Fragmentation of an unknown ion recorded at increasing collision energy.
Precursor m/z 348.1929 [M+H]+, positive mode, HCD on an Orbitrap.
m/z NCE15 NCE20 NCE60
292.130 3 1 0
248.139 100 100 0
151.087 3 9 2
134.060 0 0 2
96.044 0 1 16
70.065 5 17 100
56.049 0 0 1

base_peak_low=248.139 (C13H18N3O2+); base_peak_high=70.065 (C4H8N+)
fragments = 248.139 C13H18N3O2+, 96.044 C5H6NO+, 70.065 C4H8N+
formula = C18H25N3O4
smiles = CC(C)(C)OC(=O)N1CCCC1C(=O)N1CC(Oc2cccnc2)C1
